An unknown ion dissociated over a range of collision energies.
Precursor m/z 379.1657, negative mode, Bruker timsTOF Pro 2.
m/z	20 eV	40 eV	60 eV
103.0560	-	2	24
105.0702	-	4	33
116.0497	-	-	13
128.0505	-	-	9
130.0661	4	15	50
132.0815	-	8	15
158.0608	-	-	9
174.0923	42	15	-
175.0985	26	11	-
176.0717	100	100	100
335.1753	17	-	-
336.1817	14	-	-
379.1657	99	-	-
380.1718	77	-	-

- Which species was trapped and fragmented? [M-H]-
- Annotate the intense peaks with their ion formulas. 335.1753 C21H23N2O2-; 176.0717 C10H10NO2-; 174.0923 C11H12NO-; 132.0815 C9H10N-; 130.0661 C9H8N-; 116.0497 C8H6N-; 105.0702 C8H9-; 103.0560 C8H7-
- Neutral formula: C22H24N2O4
- Give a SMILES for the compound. CC(=O)NC(CC(=O)N1Cc2ccccc2CC1C(=O)O)c1ccc(C)cc1
